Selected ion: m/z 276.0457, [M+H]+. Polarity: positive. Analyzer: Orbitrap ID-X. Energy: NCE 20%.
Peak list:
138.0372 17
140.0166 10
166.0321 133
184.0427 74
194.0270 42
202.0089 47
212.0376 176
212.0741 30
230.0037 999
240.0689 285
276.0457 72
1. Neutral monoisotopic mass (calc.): 275.0383
2. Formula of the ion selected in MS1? C11H15ClNO3S+
3. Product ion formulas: 240.0689 C11H14NO3S+, 230.0037 C9H9ClNO2S+, 212.0376 C9H10NO3S+
4. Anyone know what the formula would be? C11H14ClNO3S
5. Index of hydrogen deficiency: 5
6. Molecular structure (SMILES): CCOC(=O)C(=C(O)C(C)Cl)c1nc(C)cs1
